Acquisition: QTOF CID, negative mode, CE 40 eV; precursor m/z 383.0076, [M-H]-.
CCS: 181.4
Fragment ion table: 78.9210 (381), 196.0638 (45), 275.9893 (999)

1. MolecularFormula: C15H17BrN2O3S
2. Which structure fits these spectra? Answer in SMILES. CCCOc1cc(S(=O)(=O)Nc2cccc(C)n2)ccc1Br
3. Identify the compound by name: 4-bromo-N-(6-methylpyridin-2-yl)-3-propoxybenzene-1-sulfonamide
